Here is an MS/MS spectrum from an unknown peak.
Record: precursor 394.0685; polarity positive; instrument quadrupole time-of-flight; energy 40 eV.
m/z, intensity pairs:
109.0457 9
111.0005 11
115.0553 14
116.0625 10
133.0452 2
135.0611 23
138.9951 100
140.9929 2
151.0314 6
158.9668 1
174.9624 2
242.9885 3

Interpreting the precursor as [M+H]+ gives M = 394.0685 - 1.0073, i.e. 393.0612 Da.
Taking C19H17ClFNO3S from the 188 candidates at 10 ppm (+2.7 ppm error, RDBE 11).
The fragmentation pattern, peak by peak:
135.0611 C9H8F+, loss of C10H10ClNO3S
116.0625 C9H8+, loss of C10H10ClFNO3S
109.0457 C7H6F+, loss of C12H12ClNO3S; fluorobenzyl
Parts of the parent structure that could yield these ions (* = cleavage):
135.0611 *C1CC1c1ccc(F)cc1
116.0625 *c1ccc(C2CC2*)cc1
109.0457 *C(*)c1ccc(F)cc1
These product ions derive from O=C(NC1CC1c1ccc(F)cc1)C1(S(=O)(=O)c2ccc(Cl)cc2)CC1, molecular formula C19H17ClFNO3S.
